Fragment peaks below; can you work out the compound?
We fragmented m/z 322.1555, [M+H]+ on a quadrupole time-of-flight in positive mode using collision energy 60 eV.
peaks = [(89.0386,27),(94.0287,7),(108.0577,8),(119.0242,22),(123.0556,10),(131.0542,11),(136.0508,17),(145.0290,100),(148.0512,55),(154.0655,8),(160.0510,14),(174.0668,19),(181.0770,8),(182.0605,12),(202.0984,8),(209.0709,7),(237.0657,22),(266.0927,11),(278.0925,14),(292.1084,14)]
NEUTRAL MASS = 321.1477
PRECURSOR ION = C19H20N3O2+
FRAGMENTS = 278.0925 C16H12N3O2+; 237.0657 C14H9N2O2+; 174.0668 C9H8N3O+; 148.0512 C7H6N3O+; 145.0290 C9H5O2+; 136.0508 C6H6N3O+; 119.0242 C6H3N2O+; 89.0386 C7H5+
NEUTRAL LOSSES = C5H11N (piperidine) to 237.0657
FORMULA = C19H19N3O2
RDBE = 12
GROUPS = amide; aniline nitrogen; benzene ring; pyridine; piperidine; furan
SMILES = O=C(Nc1ccc(N2CCCCC2)nc1)c1cc2ccccc2o1
